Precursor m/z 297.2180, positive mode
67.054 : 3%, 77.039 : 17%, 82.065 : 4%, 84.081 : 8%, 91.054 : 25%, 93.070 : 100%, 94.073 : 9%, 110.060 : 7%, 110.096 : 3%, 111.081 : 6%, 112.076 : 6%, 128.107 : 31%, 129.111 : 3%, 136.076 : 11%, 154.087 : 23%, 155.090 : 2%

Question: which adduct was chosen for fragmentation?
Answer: [M+H]+
Question: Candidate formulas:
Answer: C16H28N2O3 (+2.5 ppm), C14H30F2N2S (+3.2 ppm), C16H31ClF2 (+8.4 ppm), C11H26F2N6O (-9.8 ppm); 11 CHNOPSFCl formulas within 10 ppm
Question: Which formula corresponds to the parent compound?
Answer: C16H28N2O3
Question: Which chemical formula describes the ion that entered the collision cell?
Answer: C16H29N2O3+
Question: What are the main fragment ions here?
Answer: 154.087 C8H12NO2+; 128.107 C7H14NO+; 93.070 C7H9+; 91.054 C7H7+; 77.039 C6H5+
Question: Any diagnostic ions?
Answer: 84.081 = tetrahydropyridinium (piperidine type)
Question: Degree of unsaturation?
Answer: 4
Question: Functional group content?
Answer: alcohol, urea, piperidine, pyrrolidine
Question: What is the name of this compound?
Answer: N-[2-(3-ethoxycyclobutyl)ethyl]-3-hydroxy-8-azabicyclo[3.2.1]octane-8-carboxamide
Question: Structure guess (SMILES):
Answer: CCOC1CC(CCNC(=O)N2C3CCC2CC(O)C3)C1
Question: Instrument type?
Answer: Bruker timsTOF Pro 2
Question: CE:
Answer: 40 eV
Question: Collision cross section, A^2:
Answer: 172.6
